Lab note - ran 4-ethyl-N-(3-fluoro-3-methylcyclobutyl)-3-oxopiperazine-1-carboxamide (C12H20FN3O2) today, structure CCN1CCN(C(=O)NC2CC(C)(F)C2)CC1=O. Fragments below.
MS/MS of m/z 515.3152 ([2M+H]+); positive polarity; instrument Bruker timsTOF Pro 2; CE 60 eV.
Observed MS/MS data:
strong (>30%): 127.0872 [C6H11N2O+]
medium (5-30%): 101.1075 [C5H13N2+] 129.1027 [C6H13N2O+]
weak (<5%): 258.1617 [C12H21FN3O2+]
CCS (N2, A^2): 221.8
